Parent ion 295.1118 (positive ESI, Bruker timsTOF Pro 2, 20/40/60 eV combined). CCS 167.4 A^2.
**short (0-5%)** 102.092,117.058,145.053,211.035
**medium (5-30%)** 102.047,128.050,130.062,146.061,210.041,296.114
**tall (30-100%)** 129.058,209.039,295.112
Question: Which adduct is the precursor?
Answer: [M+H]+
Question: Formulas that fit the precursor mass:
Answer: C14H15F5O (+0.7 ppm), C12H12F2N6O (+1.6 ppm), C14H18N2O3S (+2.4 ppm), C16H16F2O3 (-7.6 ppm); 38 CHNOPSFCl formulas within 10 ppm
Question: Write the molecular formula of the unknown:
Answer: C14H18N2O3S
Question: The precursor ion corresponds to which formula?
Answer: C14H19N2O3S+
Question: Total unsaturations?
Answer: 7
Question: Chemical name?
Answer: N-(1-hydroxypentan-3-yl)quinoline-5-sulfonamide
Question: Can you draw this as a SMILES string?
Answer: S(=O)(=O)(NC(CC)CCO)c1cccc2ncccc12
